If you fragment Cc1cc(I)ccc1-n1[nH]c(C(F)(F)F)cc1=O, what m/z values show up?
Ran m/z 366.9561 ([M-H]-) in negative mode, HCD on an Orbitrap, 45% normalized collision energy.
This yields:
LARGE [>30%]: [126.9039 [I-]]
MEDIUM [5-30%]: [150.0034 [C4HF3N2O-]; 240.0497 [C11H7F3N2O-]; 366.9538 [C11H7F3IN2O-]]
